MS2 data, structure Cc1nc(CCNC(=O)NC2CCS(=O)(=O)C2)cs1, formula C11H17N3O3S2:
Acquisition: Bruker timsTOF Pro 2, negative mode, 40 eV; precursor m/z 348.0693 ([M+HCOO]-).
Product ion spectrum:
strong (>30%): 78.986 [CH3O2S-] 117.001 [C4H5O2S-]
medium (5-30%): 63.963 [O2S-] 69.034 [C4H5O-]
weak (<5%): 117.999 124.024 126.003 134.029 [C4H8NO2S-] 184.057 [C7H10N3OS-]
Collision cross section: 180.0
